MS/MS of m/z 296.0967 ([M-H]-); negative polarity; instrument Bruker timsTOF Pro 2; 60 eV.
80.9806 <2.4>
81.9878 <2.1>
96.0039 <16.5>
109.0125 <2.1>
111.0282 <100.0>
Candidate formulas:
C14H19NO4S (+1.7 ppm), C12H21F2NOS2 (+2.4 ppm), C10H19NO9 (-6.7 ppm), C10H12F5N5 (+9.1 ppm); 32 CHNOPSFCl formulas within 10 ppm
What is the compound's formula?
C14H19NO4S
Formula, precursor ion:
C14H18NO4S-
Top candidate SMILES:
CCc1ccc(C(=O)N(CC(=O)O)C2CCOCC2)s1
